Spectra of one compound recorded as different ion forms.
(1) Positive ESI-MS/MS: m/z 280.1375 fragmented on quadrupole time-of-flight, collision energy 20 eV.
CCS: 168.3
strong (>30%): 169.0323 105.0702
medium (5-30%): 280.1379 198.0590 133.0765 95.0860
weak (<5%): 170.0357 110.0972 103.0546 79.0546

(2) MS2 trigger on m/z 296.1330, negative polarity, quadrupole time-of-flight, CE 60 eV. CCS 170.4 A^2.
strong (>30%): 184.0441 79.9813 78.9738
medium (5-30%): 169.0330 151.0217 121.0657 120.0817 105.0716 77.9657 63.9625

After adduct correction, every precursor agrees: 297.1408 from 280.1375 as [M+H-H2O]+; 297.1403 from 296.1330 as [M-H]-.
- Which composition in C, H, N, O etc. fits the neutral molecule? C15H23NO3S
- What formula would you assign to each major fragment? from the [M+H-H2O]+ precursor, 198.0590 C9H12NO2S+; 169.0323 C8H9O2S+; 110.0972 C7H12N+; 105.0702 C8H9+; 95.0860 C7H11+
- Assigned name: N-[(1R,2R)-2-hydroxycycloheptyl]-2,4-dimethylbenzene-1-sulfonamide
- Propose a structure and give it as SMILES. Cc1ccc(S(=O)(=O)NC2CCCCCC2O)c(C)c1
